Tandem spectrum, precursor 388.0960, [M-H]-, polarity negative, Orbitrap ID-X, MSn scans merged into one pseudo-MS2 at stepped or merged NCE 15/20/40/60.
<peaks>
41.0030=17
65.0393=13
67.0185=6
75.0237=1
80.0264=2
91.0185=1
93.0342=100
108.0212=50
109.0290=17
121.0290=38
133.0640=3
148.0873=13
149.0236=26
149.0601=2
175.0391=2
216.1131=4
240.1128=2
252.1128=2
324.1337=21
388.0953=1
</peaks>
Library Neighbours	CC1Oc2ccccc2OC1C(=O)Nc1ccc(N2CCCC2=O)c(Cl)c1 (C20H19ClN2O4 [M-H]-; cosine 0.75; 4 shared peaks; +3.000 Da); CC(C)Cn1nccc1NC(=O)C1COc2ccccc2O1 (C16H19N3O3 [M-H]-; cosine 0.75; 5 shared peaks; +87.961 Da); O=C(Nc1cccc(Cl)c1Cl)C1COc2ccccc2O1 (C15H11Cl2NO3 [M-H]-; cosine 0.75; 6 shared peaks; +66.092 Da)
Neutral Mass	389.1045
Formula	C18H19N3O5S
Fragments	324.1337 C18H18N3O3-, 149.0236 C8H5O3-, 148.0873 C8H10N3-, 121.0290 C7H5O2-, 109.0290 C6H5O2-, 93.0342 C6H5O-, 65.0393 C5H5-, 41.0030 C2HO-
Smiles	CC1Oc2ccccc2OC1C(=O)Nc1ccc2c(c1)N(C)S(=O)(=O)N2C
